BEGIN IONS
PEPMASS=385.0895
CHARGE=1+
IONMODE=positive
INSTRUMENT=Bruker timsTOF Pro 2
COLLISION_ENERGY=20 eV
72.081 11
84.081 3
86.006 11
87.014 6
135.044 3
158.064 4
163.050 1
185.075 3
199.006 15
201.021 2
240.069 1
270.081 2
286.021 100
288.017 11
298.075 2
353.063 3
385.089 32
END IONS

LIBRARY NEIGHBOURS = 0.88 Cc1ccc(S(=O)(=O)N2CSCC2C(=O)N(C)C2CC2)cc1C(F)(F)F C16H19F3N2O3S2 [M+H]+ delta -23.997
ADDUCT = [M+H]+
FORMULA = C16H20N2O5S2
PRECURSOR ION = C16H21N2O5S2+
FRAGMENTS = 286.021 C11H12NO4S2+; 199.006 C8H7O4S+; 86.006 C3H4NS+
SMILES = C1SCC(C(=O)N(C)C2CC2)N1S(=O)(=O)c1cccc(C(=O)OC)c1
